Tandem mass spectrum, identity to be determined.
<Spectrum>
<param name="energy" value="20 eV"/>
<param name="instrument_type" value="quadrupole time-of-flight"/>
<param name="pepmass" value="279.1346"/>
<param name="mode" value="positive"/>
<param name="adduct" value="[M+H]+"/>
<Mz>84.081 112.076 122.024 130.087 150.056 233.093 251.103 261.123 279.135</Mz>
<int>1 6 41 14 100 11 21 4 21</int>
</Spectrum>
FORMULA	C14H18N2O4
GROUPS	carboxylic acid, amide, pyridine, piperidine
SMILES	CCOc1ncccc1C(=O)N1CCCC(C(=O)O)C1
NAME	1-(2-ethoxypyridine-3-carbonyl)piperidine-3-carboxylic acid
